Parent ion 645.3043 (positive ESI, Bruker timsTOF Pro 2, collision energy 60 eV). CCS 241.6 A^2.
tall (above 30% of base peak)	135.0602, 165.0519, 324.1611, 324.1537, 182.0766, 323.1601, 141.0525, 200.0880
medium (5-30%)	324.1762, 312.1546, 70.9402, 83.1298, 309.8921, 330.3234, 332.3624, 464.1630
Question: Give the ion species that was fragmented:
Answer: [2M+H]+
Question: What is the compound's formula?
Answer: C17H20F2N2O2
Question: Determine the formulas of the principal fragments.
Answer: 200.0880 C10H12F2NO+, 182.0766 C10H10F2N+, 135.0602 C9H8F+
Question: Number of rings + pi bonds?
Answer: 8
Question: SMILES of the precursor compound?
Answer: O=C(NC1CC=CCC1)N1CC(O)CC1c1ccc(F)c(F)c1
Question: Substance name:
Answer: N-(cyclohex-3-en-1-yl)-2-(3,4-difluorophenyl)-4-hydroxypyrrolidine-1-carboxamide
